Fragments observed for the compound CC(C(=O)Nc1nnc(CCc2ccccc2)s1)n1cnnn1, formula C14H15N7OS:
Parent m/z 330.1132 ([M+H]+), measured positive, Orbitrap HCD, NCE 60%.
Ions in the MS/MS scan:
# +++, above 30% of base peak
91.0540 [C7H7+]	130.0649	140.0149
# ++, 5-30%
44.0494 [C2H6N+]	68.0241 [C2H2N3+]	75.0009	99.9962 [C2H2N3S+]	103.0540 [C8H7+]	115.0196 [C3H5N3S+]	206.0746 [C10H12N3S+]	231.0701
# +, below 5%
69.0444	72.9852	84.9852 [C2HN2S+]	105.0697 [C8H9+]	153.0228
